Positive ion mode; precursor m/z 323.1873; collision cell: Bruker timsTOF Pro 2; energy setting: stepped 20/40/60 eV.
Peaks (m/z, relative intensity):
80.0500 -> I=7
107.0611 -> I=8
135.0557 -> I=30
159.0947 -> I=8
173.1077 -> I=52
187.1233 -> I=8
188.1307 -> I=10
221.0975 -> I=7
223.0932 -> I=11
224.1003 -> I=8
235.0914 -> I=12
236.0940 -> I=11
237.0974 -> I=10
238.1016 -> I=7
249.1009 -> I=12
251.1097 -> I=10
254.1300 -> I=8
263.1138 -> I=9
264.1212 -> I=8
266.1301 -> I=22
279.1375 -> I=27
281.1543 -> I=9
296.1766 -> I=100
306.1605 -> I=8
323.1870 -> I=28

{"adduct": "[M+H]+", "formula": "C19H22N4O", "smiles": "CCc1ncncc1C(=O)N1CCN(C2CC2)c2c(C)cccc21"}
